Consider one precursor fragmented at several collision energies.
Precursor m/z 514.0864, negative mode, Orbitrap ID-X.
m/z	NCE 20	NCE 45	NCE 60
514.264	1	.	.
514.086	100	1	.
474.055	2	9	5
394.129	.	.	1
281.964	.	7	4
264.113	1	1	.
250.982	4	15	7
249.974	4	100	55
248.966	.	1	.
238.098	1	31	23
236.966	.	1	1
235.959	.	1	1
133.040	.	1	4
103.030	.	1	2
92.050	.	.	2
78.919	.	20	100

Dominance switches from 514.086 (C26H21BrN5O2-) to 78.919 (Br-) across the collision energy range.
{"adduct": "[M-H]-", "fragments": "250.982 C10H8BrN2O-, 238.098 C14H12N3O-, 78.919 Br-", "formula": "C26H22BrN5O2", "smiles": "C#CCN(Cc1cc2c(=O)nc(C)[nH]c2cc1Br)c1ccc(C(=O)NCc2cccnc2)cc1"}
